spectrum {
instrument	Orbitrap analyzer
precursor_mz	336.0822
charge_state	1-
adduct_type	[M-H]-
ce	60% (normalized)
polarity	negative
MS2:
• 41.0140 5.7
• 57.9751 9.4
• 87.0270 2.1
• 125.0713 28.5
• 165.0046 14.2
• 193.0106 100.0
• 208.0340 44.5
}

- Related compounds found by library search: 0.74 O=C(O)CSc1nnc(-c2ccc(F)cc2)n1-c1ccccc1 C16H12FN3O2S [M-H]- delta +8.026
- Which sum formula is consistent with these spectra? C15H16FN3O3S
- What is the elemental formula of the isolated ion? C15H15FN3O3S-
- Assign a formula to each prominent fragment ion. 208.0340 C9H7FN3S-
- What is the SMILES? O=C(O)CSc1nnc(-c2ccc(F)cc2)n1CC1CCCO1
